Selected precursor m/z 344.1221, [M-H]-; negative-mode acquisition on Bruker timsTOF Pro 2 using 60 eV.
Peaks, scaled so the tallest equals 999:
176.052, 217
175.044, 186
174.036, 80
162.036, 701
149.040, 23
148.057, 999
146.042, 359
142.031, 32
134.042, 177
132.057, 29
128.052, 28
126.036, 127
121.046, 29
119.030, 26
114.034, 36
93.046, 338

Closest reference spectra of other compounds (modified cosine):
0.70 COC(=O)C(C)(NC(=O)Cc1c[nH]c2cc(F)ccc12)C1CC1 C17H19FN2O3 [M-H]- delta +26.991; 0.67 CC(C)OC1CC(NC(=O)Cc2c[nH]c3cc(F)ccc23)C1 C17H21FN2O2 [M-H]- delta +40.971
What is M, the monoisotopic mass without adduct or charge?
345.1289
Formula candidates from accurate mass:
C18H17F2N3O2 (+1.4 ppm), C23H20ClN (+2.8 ppm), C10H21F2N5O4S (+3.3 ppm), C12H19F4N3O4 (-5.2 ppm), C16H16F5N3 (+8.5 ppm); 67 CHNOPSFCl formulas within 10 ppm
What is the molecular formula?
C18H17F2N3O2
Main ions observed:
176.052 C10H7FNO-; 162.036 C9H5FNO-; 93.046 C5H5N2-
Proposed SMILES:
O=C(CNC(=O)C1(c2ccc(F)cc2F)CCC1)Nc1cccnc1
Common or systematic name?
2-{[1-(2,4-difluorophenyl)cyclobutyl]formamido}-N-(pyridin-3-yl)acetamide
